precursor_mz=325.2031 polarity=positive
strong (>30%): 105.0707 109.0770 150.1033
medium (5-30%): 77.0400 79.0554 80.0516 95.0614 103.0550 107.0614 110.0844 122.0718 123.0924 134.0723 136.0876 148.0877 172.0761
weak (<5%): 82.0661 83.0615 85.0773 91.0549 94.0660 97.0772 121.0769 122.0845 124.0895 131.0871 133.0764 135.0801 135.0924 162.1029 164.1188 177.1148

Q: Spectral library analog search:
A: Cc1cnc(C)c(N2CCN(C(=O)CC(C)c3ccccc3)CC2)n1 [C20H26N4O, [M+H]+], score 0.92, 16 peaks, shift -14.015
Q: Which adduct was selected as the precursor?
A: [M+H]+
Q: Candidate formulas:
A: C19H24N4O (+2.5 ppm), C15H32O5S (-3.8 ppm), C16H30F2O2S (+7.3 ppm), C13H29ClN4O3 (+9.3 ppm); 24 CHNOPSFCl formulas within 10 ppm
Q: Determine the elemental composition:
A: C19H24N4O
Q: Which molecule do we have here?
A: 1-[4-(3,6-dimethylpyrazin-2-yl)piperazin-1-yl]-2-(2-methylphenyl)ethan-1-one
Q: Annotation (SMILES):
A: N1(c2nc(C)cnc2C)CCN(C(=O)Cc2ccccc2C)CC1
Q: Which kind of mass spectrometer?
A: Bruker timsTOF Pro 2
Q: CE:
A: 60 eV
Q: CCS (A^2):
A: 171.0
